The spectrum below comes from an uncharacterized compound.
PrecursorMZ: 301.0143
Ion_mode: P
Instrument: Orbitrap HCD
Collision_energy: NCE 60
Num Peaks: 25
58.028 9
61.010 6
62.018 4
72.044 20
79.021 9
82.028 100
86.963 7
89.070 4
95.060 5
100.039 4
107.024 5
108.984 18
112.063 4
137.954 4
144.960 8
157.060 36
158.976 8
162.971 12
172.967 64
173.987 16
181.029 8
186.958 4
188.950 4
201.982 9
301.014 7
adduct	[M+H]+
formula	C12H10Cl2N2O3
smiles	Cn1c(Oc2ccc(Cl)c(Cl)c2)cc(=O)n(C)c1=O
